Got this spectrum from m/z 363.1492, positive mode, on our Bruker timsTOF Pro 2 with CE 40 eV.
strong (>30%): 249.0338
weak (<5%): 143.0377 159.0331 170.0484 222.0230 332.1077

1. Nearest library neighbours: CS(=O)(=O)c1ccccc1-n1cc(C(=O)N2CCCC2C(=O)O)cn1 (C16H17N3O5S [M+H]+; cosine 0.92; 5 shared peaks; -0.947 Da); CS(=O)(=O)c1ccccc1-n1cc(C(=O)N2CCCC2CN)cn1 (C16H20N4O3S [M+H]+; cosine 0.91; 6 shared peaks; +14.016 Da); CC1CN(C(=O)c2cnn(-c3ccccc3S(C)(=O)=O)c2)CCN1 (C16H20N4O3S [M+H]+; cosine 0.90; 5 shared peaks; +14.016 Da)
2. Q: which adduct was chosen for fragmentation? [M+H]+
3. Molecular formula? C17H22N4O3S
4. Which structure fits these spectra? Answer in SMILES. CNC1CCCN(C(=O)c2cnn(-c3ccccc3S(C)(=O)=O)c2)C1
